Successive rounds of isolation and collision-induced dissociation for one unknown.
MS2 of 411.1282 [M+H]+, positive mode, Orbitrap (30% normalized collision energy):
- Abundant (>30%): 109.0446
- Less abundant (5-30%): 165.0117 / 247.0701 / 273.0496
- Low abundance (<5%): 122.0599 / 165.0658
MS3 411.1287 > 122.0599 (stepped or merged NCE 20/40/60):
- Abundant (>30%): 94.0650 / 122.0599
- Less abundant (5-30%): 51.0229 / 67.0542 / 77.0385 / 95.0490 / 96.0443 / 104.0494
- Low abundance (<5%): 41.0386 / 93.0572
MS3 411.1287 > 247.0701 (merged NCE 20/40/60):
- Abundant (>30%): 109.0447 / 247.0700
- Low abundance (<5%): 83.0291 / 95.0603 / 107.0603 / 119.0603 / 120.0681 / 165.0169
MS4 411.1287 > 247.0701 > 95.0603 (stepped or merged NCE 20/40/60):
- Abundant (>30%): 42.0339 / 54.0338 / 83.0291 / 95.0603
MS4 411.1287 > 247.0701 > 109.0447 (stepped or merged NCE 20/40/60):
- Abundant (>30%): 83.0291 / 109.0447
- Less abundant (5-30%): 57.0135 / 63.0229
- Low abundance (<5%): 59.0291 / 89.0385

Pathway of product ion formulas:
C21H20FN4O2S+ -(C14H12FN3OS)-> C7H8NO+
C21H20FN4O2S+ -(C8H8N2O2)-> C13H12FN2S+ -(C6H6N2S)-> C7H6F+
formula	C21H19FN4O2S
smiles	Cc1nn(Cc2ccc(F)cc2)c2sc(C(=O)NCCc3ccc(=O)[nH]c3)cc12
